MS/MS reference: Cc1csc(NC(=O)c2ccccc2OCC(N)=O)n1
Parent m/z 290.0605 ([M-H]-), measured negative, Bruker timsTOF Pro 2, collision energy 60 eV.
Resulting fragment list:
[92.052, 0.058]|[93.033, 0.195]|[97.994, 1.000]|[112.008, 0.061]|[113.019, 0.877]|[117.046, 0.128]|[145.039, 0.138]|[198.069, 0.067]
